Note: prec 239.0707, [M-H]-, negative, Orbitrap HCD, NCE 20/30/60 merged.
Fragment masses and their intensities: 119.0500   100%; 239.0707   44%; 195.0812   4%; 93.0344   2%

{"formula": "C15H12O3", "smiles": "O=C1CC(c2ccc(O)cc2)Oc2ccccc21", "name": "2-(4-HYDROXY-PHENYL)-CHROMAN-4-ONE", "reported_from": "Dianthus caryophyllus"}
